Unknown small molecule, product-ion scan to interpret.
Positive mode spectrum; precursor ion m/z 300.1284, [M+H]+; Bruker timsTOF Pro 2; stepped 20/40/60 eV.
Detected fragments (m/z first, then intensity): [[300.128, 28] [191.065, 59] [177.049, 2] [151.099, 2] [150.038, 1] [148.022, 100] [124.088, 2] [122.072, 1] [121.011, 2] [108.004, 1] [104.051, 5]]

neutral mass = 299.1205
precursor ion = C15H18N5S+
fragments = 191.065 C10H11N2S+; 148.022 C8H6NS+
formula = C15H17N5S
rdbe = 10
groups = tertiary amine; benzene ring; thiazole
smiles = CN(Cc1nc2ccccc2s1)Cc1nnc2n1CCC2
name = [(1,3-benzothiazol-2-yl)methyl](methyl)({5H,6H,7H-pyrrolo[2,1-c][1,2,4]triazol-3-yl}methyl)amine
